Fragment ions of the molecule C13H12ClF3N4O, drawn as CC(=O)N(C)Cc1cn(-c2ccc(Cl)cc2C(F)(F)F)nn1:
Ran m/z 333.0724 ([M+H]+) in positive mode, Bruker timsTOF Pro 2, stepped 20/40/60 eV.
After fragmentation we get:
| m/z | rel. int. |
|---|---|
| 74.0606 | 5 |
| 127.0424 | 5 |
| 160.9977 | 4 |
| 162.0109 | 6 |
| 176.0309 | 12 |
| 177.0376 | 8 |
| 178.9874 | 5 |
| 182.0172 | 10 |
| 184.9969 | 4 |
| 192.0013 | 5 |
| 196.0367 | 4 |
| 212.0076 | 100 |
| 223.0442 | 4 |
| 232.0137 | 25 |
| 243.0498 | 16 |
| 263.0561 | 36 |
| 291.0622 | 38 |
| 305.0663 | 8 |
| 333.0729 | 10 |
